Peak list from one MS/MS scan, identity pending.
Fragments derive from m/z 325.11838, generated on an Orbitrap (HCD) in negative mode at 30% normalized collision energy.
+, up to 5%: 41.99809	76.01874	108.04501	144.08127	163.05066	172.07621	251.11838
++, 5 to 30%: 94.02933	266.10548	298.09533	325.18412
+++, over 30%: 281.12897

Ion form [M-H]-; neutral M computed as 325.11838 + 1.0073 = 326.1257.
Even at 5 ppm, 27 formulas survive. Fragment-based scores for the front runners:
C12H19N6O3P +0.1 ppm, 100%
C13H19ClN6O2 -0.4 ppm, 100%
C10H22N4O6S -1.1 ppm, 95%
C18H18N2O4 -3.1 ppm, 100%
C9H20FN6O4P -3.4 ppm, 98%
Equal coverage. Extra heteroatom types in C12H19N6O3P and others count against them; C18H18N2O4 stands (-3.1 ppm, RDBE 11).
How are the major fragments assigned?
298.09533 C16H14N2O4-, loss of C2H3
281.12897 C17H17N2O2-, loss of carbon dioxide (CO2)
266.10548 C16H14N2O2-, loss of C2H3O2
251.11838 C16H15N2O-, loss of C2H2O3
172.07621 C11H10NO-, loss of C7H7NO3
108.04501 C6H6NO-, loss of C12H11NO3
94.02933 C5H4NO-, loss of C13H13NO3
Fragments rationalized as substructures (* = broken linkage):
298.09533 *C(*)(CNC(=O)c1cc(OC)cc(C(=O)O)n1)c1ccccc1
281.12897 *c1cc(OC)cc(C(=O)NCC2(c3ccccc3)CC2)n1
266.10548 *Oc1cc(*)nc(C(=O)NCC2(c3ccccc3)CC2)c1
251.11838 *c1cc(*)nc(C(=O)NCC2(c3ccccc3)CC2)c1
Answer: C18H18N2O4, C(NC(=O)c1cc(OC)cc(C(=O)O)n1)C1(c2ccccc2)CC1
Isomers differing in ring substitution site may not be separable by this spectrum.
